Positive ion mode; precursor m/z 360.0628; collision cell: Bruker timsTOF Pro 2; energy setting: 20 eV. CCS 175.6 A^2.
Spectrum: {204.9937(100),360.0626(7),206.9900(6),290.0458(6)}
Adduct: [M+H]+
Formula: C14H12F3N3O3S
Smiles: O=C(c1ccc(SC(F)(F)F)cc1)N1CCOCC1c1ncon1
